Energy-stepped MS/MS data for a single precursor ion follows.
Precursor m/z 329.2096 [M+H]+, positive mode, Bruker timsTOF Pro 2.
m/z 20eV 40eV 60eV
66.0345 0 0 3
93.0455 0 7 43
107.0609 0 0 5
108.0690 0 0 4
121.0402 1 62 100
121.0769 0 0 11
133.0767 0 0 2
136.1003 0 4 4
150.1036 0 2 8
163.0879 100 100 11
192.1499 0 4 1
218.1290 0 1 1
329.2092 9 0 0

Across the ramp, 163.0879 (C9H11N2O+) is the base peak at the low end and 121.0402 (C6H5N2O+) at the high end.
fragments	163.0879 C9H11N2O+; 121.0769 C7H9N2+; 121.0402 C6H5N2O+; 93.0455 C5H5N2+
formula	C17H24N6O
smiles	CC(C)Nc1ccc(C(=O)N2CCC(Cn3ccnn3)CC2)cn1
